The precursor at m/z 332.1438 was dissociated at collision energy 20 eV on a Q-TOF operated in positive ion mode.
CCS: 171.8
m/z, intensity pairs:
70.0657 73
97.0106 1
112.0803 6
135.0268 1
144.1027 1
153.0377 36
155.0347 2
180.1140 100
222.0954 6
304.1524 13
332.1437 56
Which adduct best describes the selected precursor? [M+H]+. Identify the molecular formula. C17H21N3O2S. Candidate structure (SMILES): O=C(CCCc1cccs1)N1CCCC1c1noc(C2CC2)n1.
